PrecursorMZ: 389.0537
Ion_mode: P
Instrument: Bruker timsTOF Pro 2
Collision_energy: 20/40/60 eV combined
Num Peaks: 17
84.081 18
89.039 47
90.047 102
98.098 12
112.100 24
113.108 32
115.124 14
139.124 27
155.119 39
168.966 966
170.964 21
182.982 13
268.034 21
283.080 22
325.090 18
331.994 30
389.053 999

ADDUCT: [M+H]+
FORMULA: C15H21BrN2O3S
FRAGMENTS: 168.966 C7H6Br+; 155.119 C8H15N2O+; 113.108 C6H13N2+; 90.047 C7H6+; 89.039 C7H5+
SMILES: CC1CN(C(=O)CS(=O)(=O)Cc2cccc(Br)c2)CC(C)N1
NAME: 2-[(3-bromophenyl)methanesulfonyl]-1-(3,5-dimethylpiperazin-1-yl)ethan-1-one
